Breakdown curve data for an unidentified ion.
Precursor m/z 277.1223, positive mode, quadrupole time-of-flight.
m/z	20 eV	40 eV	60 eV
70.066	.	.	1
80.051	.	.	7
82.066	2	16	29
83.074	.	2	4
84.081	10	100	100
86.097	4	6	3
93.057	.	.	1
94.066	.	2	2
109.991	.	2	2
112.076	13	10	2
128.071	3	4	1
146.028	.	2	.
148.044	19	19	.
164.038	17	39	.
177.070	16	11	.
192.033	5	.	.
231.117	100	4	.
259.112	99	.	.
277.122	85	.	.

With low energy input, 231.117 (C10H19N2O2S+) is the prominent product ion; with high energy input, 84.081 (C5H10N+) is.
{"adduct": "[M+H]+", "fragments": "259.112 C11H19N2O3S+; 231.117 C10H19N2O2S+; 177.070 C6H13N2O2S+; 164.038 C5H10NO3S+; 148.044 C5H10NO2S+; 112.076 C6H10NO+; 84.081 C5H10N+; 82.066 C5H8N+", "formula": "C11H20N2O4S", "smiles": "O=C(O)C1CCN(S(=O)(=O)N2CCCCC2)CC1"}
